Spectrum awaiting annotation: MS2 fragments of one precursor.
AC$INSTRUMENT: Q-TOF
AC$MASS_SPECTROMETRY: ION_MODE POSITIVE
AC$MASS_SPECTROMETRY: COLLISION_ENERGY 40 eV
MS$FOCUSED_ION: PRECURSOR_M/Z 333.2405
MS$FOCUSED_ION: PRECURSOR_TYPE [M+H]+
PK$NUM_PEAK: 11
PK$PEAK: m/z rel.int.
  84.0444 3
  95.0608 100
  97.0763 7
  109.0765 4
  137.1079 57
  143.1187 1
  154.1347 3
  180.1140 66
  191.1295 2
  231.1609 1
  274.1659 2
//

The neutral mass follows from [M+H]+ as 333.2405 - 1.0073 = 332.2332 Da.
14 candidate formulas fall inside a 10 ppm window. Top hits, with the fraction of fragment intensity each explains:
C14H29FN6O2 -1.1 ppm, 71%
C17H28N6O +2.3 ppm, 100%
C15H33N4O2P -2.7 ppm, 72%
On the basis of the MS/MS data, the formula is C17H28N6O (+2.3 ppm; 7 rings and double bonds).
Formulas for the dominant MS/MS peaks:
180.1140 C9H14N3O+, loss of C8H15N3
137.1079 C8H13N2+, loss of C9H16N4O
109.0765 C6H9N2+, loss of C11H20N4O
97.0763 C5H9N2+, loss of C12H20N4O
95.0608 C5H7N2+, loss of C12H22N4O
84.0444 C4H6NO+, loss of C13H23N5
The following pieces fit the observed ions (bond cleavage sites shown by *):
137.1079 *C(C)Cn1nc(C)cc1C
109.0765 *Cn1nc(C)cc1C
Matched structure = 1-[1-(3,5-dimethyl-1H-pyrazol-1-yl)propan-2-yl]-3-[(1-methyl-1H-pyrazol-4-yl)methyl]-3-propylurea, C17H28N6O, CCCN(Cc1cnn(C)c1)C(=O)NC(C)Cn1nc(C)cc1C
